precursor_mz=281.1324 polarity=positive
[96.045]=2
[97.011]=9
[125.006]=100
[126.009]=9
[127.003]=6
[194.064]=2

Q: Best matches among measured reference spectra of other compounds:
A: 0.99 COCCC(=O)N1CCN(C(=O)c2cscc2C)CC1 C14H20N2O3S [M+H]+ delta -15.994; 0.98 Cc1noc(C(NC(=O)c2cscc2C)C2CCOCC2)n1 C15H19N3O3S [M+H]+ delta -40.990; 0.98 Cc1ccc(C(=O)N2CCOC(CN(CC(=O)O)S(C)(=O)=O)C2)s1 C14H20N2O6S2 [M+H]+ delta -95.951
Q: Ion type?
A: [M+H]+
Q: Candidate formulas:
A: C11H21FN2O3S (-2.0 ppm), C14H20N2O2S (+2.1 ppm), C19H17FO (-4.4 ppm), C13H25ClO2S (-4.5 ppm), C6H16F4N6O2 (-7.0 ppm); 23 CHNOPSFCl formulas within 10 ppm
Q: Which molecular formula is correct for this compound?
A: C14H20N2O2S
Q: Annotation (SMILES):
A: Cc1cscc1C(=O)N1CCC(N2CCOCC2)C1
Q: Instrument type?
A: Bruker timsTOF Pro 2
Q: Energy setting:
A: 40 eV
Q: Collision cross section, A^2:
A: 160.3
